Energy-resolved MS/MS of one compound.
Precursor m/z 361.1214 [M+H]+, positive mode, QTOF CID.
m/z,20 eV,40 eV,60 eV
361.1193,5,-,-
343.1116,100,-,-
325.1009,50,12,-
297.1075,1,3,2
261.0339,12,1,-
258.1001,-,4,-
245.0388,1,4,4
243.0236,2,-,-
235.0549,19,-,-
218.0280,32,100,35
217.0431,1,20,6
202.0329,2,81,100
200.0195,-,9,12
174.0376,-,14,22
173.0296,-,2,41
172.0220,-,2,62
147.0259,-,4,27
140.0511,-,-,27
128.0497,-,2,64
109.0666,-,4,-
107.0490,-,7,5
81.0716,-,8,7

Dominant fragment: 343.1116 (C18H19N2O3S+) at low energy, 202.0329 (C11H8NOS+) at high energy.
Give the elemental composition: C18H20N2O4S
Please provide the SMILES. O=C(O)c1csc(-c2cccc(CNC(=O)C3(O)CCCCC3)c2)n1
